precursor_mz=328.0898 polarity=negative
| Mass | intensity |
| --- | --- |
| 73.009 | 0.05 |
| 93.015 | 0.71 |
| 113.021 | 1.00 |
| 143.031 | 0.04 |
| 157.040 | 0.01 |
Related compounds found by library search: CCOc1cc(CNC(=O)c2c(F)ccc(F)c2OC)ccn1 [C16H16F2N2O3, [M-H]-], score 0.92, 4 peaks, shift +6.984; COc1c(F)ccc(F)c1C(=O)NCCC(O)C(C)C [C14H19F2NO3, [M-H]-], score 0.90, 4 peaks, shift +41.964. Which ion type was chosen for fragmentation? [M-H]-. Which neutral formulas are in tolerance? C22H16ClN (-0.2 ppm), C17H13F2N3O2 (-1.5 ppm), C9H14F3N5O5 (+7.2 ppm), C11H24ClN3O2S2 (-8.4 ppm), C11H15F4N3O4 (-8.5 ppm); 63 CHNOPSFCl formulas within 10 ppm. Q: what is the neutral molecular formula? C17H13F2N3O2. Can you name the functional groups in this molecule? amide, methoxy, benzene ring, pyrazole, aryl fluoride. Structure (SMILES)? COc1c(F)ccc(F)c1C(=O)Nc1cnn(-c2ccccc2)c1. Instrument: Bruker timsTOF Pro 2. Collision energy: 40 eV. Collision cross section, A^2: 178.0.
